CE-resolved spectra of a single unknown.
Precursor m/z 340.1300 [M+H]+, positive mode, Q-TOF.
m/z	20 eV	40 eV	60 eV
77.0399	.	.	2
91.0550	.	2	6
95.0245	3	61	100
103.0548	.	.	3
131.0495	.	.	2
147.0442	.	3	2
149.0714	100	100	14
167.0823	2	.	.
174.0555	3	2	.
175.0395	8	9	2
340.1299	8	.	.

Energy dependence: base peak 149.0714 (C8H9N2O+) at low CE -> 95.0245 (C4H3N2O+) at high CE.
FORMULA	C18H17N3O4
SMILES	O=C(NCc1c(C(=O)O)oc2ccccc12)c1cnn(C2CCC2)c1
